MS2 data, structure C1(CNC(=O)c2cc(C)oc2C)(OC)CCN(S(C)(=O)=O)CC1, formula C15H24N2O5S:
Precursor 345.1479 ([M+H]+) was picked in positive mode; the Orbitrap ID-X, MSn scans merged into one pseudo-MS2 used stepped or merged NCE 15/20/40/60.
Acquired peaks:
mzs = [43.0178, 53.0385, 81.0333, 94.0649, 96.0806, 123.0438, 174.0583, 313.1216, 345.1472]
intensities = [24, 9, 12, 3, 6, 100, 5, 62, 5]
ion = ["C2H3O+", "C4H5+", "C5H5O+", "C6H8N+", "C6H10N+", "C7H7O2+", "C7H12NO2S+", "C14H21N2O4S+", "C15H25N2O5S+"]
